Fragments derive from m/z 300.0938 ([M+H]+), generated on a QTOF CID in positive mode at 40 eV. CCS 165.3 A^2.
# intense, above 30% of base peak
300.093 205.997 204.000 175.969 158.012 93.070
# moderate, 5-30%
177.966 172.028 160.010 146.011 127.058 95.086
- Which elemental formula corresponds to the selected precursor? C13H19ClN3OS+
- Write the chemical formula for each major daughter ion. 204.000 C6H7ClN3OS+; 158.012 C5H5ClN3O+; 93.070 C7H9+
- Annotation, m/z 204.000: C6H7ClN3OS+
- Which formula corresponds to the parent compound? C13H18ClN3OS
- Functional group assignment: aniline nitrogen; thioether; aryl chloride
- Proposed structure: O=c1[nH]ncc(N2CCSC3(CCCCC3)C2)c1Cl
